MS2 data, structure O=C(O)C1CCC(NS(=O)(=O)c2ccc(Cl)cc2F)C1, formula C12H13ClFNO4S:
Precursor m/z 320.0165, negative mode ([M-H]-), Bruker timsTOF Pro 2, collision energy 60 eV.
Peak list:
77.966 100
79.958 3
108.985 32
123.995 2
128.992 22
144.003 6
187.958 49
207.964 10
